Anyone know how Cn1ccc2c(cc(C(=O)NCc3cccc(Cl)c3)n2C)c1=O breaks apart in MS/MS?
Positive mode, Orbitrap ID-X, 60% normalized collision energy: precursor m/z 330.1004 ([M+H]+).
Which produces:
INTENSE (> 30 %): 163.0864 [C9H11N2O+], 125.0149 [C7H6Cl+], 122.0597 | MODERATE (5–30 %): 162.0786, 148.0629, 161.0708 [C9H9N2O+], 330.1014 [C17H17ClN3O2+], 189.0658 [C10H9N2O2+]
